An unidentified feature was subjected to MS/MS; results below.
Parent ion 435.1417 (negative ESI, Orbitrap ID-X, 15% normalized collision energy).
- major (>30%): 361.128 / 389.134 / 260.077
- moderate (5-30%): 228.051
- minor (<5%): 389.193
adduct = [M+HCOO]-
formula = C20H18N6O3
rdbe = 15
class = Benzene and substituted derivatives
smiles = O(C)C(=O)C(Cc1c[nH]c2ccccc12)NC(=O)c1ccc(-n2cnnn2)cc1
